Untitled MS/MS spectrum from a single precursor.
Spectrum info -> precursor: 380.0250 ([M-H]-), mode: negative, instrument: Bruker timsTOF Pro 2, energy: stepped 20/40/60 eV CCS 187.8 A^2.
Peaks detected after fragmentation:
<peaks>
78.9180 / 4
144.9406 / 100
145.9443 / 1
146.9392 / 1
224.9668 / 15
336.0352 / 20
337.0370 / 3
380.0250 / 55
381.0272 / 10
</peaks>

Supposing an [M-H]- ion, M works out to 380.0250 + 1.0073 = 381.0323 Da.
Allowing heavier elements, C15H16BrN3O4 fits at -0.4 ppm (RDBE 9).
Observed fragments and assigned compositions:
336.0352 C14H15BrN3O2-, loss of carbon dioxide (CO2)
224.9668 C8H6BrN2O-, loss of C7H9NO3
144.9406 C3H2BrN2-, loss of C12H13NO4
78.9180 Br-, loss of C15H15N3O4; bromide
Identity: 1-{5-[(4-bromo-1H-pyrazol-1-yl)methyl]furan-2-carbonyl}piperidine-3-carboxylic acid, C15H16BrN3O4, structure O=C(O)C1CCCN(C(=O)c2ccc(Cn3cc(Br)cn3)o2)C1.
Isomeric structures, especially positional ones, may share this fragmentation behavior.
